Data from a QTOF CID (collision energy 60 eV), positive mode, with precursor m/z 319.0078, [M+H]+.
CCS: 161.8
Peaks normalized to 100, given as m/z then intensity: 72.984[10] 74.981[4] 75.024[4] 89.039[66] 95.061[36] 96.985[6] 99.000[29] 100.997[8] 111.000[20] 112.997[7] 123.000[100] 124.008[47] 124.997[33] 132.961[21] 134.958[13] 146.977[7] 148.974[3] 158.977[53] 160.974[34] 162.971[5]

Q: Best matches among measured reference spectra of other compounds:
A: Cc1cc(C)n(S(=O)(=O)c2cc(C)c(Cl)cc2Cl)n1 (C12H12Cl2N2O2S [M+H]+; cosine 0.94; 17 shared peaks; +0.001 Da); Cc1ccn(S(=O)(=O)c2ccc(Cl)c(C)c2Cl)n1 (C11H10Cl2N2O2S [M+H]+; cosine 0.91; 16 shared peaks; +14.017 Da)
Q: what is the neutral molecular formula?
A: C12H12Cl2N2O2S
Q: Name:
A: 1-(2,4-dichloro-3-methylbenzenesulfonyl)-2-ethyl-1H-imidazole
Q: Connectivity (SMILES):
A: CCc1nccn1S(=O)(=O)c1ccc(Cl)c(C)c1Cl
